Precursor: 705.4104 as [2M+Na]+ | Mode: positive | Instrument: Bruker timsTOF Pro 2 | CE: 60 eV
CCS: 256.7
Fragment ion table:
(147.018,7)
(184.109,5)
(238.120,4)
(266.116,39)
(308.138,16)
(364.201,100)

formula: C20H27N3O2
smiles: CN(C(=O)CCc1nc(C(C)(C)C)no1)C1CCc2ccccc2C1
